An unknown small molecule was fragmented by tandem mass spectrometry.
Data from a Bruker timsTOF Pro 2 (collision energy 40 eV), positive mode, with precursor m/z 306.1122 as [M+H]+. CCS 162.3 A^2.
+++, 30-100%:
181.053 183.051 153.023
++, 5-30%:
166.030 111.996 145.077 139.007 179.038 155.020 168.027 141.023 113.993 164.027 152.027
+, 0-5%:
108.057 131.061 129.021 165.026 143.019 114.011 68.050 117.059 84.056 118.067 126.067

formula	C14H16ClN5O
smiles	CC(=O)Nc1ccn(C2CCN(c3ncccc3Cl)C2)n1
name	N-{1-[1-(3-chloropyridin-2-yl)pyrrolidin-3-yl]-1H-pyrazol-3-yl}acetamide
